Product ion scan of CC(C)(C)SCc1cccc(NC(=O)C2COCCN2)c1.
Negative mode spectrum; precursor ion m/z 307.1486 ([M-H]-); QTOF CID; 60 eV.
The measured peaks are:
over 30%: 105.0588 [C7H7N-], 89.0436 [C4H9S-]
5 to 30%: 164.0186 [C8H6NOS-], 137.0302 [C7H7NS-], 136.0225 [C7H6NS-], 132.0452 [C8H6NO-], 118.0293 [C7H4NO-]
up to 5%: 218.1067 [C12H14N2O2-], 163.0107 [C8H5NOS-], 138.0381 [C7H8NS-], 104.0501 [C7H6N-]
